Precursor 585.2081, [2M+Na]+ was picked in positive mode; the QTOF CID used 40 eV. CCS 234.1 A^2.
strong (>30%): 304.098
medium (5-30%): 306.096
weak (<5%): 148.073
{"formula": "C14H19NO3S", "smiles": "O=C(NC1CCCCC1C(=O)O)c1sccc1CC"}
